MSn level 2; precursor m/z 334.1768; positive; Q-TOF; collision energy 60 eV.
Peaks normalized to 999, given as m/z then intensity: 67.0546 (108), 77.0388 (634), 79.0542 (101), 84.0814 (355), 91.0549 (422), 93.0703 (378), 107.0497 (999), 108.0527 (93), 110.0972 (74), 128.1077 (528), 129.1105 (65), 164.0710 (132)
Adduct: [M+H]+
Formula: C17H23N3O4
Smiles: NC(=O)COc1cccc(CNC(=O)N2C3CCC2CC(O)C3)c1
Name: N-{[3-(carbamoylmethoxy)phenyl]methyl}-3-hydroxy-8-azabicyclo[3.2.1]octane-8-carboxamide
